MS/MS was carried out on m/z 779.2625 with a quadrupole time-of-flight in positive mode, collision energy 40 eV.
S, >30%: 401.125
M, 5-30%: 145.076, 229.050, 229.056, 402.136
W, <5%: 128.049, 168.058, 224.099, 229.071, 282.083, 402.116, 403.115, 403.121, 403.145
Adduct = [2M+Na]+
Formula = C18H18N8S
Smiles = CCn1c(SC(C)c2nnnn2-c2ccccc2)nnc1-c1ccncc1
